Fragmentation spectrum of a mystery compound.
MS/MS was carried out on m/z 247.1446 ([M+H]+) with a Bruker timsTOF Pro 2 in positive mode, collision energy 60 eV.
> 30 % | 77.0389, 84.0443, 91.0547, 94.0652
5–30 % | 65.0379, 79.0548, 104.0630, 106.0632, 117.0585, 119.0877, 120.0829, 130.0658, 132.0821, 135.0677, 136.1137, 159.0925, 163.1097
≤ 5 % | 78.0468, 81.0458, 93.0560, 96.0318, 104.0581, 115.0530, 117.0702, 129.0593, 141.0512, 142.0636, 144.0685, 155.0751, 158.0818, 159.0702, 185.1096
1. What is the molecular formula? C14H18N2O2
2. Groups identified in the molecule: amide; lactam; benzene ring
3. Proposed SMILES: CC(C)c1cccc(NC(=O)C2CCC(=O)N2)c1
4. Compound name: 5-oxo-N-[3-(propan-2-yl)phenyl]pyrrolidine-2-carboxamide
